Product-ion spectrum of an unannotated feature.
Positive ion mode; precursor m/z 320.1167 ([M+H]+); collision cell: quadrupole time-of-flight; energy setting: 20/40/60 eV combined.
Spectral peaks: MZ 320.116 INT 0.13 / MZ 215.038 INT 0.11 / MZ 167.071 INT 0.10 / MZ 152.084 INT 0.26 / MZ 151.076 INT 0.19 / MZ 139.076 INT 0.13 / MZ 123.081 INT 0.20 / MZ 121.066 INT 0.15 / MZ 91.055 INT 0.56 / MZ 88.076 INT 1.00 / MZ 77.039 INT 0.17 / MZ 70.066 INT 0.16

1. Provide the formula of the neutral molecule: C13H21NO6S
2. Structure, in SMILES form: COc1cc(S(=O)(=O)N(CCO)CCO)c(OC)cc1C
